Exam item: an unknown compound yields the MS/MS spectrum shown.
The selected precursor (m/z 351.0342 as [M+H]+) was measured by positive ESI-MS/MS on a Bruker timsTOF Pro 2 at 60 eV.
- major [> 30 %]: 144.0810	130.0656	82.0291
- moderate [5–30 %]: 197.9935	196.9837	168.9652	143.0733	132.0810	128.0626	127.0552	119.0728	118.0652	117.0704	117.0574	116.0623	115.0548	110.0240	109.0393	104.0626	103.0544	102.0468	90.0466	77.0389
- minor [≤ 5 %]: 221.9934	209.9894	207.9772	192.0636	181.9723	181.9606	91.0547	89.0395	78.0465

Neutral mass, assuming [M+H]+: 351.0342 - 1.0073 = 350.0269 Da.
Elemental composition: C15H15BrN2O3, +0.9 ppm, RDBE 9.
Major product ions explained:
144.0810 C10H10N+, loss of C5H6BrNO3
130.0656 C9H8N+, loss of C6H8BrNO3
128.0626 C10H8+, loss of C5H8BrN2O3
116.0623 C9H8+, loss of C6H8BrN2O3
115.0548 C9H7+, loss of C6H9BrN2O3
104.0626 C8H8+, loss of C7H8BrN2O3
82.0291 C4H4NO+, loss of C11H12BrNO2
The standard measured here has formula C15H15BrN2O3 and structure O=C(Cc1ccon1)N1CCOC(c2cccc(Br)c2)C1.
